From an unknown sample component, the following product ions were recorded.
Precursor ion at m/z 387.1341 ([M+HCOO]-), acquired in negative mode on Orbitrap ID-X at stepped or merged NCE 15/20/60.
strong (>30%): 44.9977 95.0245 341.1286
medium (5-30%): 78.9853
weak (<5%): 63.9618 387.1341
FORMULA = C14H22N4O4S
SMILES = N(C(=O)CN(C)S(C)(=O)=O)C1CCC(Oc2ncccn2)CC1
